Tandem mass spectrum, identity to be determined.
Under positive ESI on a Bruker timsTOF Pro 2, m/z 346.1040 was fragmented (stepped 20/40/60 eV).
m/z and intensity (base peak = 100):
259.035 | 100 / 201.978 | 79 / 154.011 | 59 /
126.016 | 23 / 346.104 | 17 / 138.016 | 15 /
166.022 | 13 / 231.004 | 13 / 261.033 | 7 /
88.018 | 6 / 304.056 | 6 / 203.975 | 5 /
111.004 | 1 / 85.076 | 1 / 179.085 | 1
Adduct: [M+H]+
Formula: C14H17F2N3O3S
Smiles: CCN(CC(=O)NC(C)C)S(=O)(=O)c1c(F)cc(C#N)cc1F
